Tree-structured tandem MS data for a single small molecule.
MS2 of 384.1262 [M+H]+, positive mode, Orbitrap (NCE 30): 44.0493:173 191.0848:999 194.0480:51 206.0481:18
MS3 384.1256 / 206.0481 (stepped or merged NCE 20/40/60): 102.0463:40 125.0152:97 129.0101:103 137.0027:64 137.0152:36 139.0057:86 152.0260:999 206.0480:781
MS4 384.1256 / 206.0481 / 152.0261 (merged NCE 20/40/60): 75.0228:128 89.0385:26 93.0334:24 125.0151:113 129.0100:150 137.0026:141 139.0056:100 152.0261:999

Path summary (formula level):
C16H23ClN5O2S+, minus C6H14N2O2S gives C10H9ClN3+, minus C2H2N2 gives C8H7ClN+
1. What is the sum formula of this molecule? C16H22ClN5O2S
2. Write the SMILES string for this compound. CNS(=O)(=O)C1CCN(Cc2nnc(-c3ccc(Cl)cc3)n2C)CC1
